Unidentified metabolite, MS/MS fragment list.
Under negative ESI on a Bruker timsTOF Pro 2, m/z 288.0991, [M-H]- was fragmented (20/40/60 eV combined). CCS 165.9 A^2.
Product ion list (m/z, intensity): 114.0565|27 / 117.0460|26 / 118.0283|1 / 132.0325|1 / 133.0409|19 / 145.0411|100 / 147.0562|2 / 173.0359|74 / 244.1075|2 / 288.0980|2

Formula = C14H15N3O4
Smiles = O=C(O)CN(C(=O)Cn1c(=O)[nH]c2ccccc21)C1CC1
